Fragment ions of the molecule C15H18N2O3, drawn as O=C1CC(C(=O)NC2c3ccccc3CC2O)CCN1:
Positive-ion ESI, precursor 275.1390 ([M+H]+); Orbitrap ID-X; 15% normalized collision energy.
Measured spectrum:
S [above 30% of base peak]: 143.0811 [C6H11N2O2+] | M [5-30%]: 126.0545 [C6H8NO2+]; 133.0644 [C9H9O+]; 257.1283 [C15H17N2O2+]; 275.1393 [C15H19N2O3+] | W [below 5%]: 125.0705 [C6H9N2O+]
